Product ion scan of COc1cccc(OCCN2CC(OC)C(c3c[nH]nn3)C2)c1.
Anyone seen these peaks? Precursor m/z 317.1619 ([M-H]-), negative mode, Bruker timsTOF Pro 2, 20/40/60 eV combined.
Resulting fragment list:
m/e  rel_int  ion
317.1621  51  C16H21N4O3-
285.1357  5  C15H17N4O2-
193.1094  5  C9H13N4O-
123.0452  100  C7H7O2-
108.0218  68  C4H2N3O-
80.0263  4  C3H2N3-
Ion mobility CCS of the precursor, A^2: 175.3
